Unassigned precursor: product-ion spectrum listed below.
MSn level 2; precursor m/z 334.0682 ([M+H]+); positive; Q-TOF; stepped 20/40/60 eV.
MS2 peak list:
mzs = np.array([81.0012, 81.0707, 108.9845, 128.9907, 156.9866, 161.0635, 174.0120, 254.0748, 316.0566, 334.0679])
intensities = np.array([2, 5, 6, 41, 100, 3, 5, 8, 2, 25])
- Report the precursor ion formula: C14H18ClFNO3S+
- Fragment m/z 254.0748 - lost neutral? CH4O2S
- Best-fit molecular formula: C14H17ClFNO3S
- Functional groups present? amide; benzene ring; aryl fluoride; aryl chloride
- Annotation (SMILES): CS(=O)(=O)C1CCCCC1NC(=O)c1ccc(Cl)c(F)c1
